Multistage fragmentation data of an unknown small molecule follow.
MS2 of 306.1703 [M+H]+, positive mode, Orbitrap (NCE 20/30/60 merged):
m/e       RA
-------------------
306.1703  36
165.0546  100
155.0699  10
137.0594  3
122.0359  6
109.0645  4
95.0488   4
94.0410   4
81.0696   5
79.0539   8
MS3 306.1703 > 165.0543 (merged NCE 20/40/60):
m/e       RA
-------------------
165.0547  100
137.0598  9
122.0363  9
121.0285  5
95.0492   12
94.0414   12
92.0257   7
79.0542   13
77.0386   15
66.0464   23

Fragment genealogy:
C17H24NO4+ -(C8H15NO)-> C9H9O3+
1. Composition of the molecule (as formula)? C17H23NO4
2. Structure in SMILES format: COc1ccc(C(=O)N2CCOC3CCCCC32)cc1OC
